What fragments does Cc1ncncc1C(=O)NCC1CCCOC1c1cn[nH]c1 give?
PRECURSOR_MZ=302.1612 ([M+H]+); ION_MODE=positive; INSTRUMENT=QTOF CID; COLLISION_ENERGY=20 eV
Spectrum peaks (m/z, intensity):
5-30% | 302.162; 150.066; 121.039; 81.045
30-100% | 165.103; 153.103; 147.092; 121.076
CCS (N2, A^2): 173.7
